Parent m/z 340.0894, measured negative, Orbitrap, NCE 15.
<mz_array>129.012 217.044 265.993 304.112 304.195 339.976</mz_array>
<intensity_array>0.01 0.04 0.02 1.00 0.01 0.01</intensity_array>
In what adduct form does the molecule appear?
[M+Cl]-
Possible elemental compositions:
C13H13F2N7 (-0.2 ppm), C15H19N3O2S (+0.7 ppm), C15H16F5N (-1.0 ppm), C11H22ClF2NO4 (-1.8 ppm), C12H20FN3O3S (-3.1 ppm); 21 CHNOPSFCl formulas within 5 ppm
Write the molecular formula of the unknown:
C15H19N3O2S
2D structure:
O1CCN(C(=O)CSc2nc3c(C)c(C)ccc3[nH]2)CC1
Annotated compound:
2-(4,5-Dimethyl-1H-benzoimidazol-2-ylsulfanyl)-1-morpholin-4-yl-ethanone
